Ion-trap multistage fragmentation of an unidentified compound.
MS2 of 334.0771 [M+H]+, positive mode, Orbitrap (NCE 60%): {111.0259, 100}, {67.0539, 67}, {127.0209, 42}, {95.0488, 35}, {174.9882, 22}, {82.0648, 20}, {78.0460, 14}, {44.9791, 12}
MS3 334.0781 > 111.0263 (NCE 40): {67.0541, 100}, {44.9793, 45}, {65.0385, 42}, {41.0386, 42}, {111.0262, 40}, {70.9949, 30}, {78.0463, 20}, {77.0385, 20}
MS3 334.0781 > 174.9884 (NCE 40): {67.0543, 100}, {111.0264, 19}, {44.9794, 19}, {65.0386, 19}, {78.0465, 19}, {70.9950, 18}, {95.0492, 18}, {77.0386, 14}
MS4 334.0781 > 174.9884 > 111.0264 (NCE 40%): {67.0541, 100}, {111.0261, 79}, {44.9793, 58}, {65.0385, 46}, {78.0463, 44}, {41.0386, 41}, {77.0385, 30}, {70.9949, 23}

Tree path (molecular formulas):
C13H20NO5S2+ -(C7H13NO5S)-> C6H7S+
C13H20NO5S2+ -(C7H13NO3)-> C6H7O2S2+ -(O2S)-> C6H7S+
FORMULA	C13H19NO5S2
SMILES	Cc1cc(S(=O)(=O)N2CCC(OCC(=O)O)CC2)c(C)s1
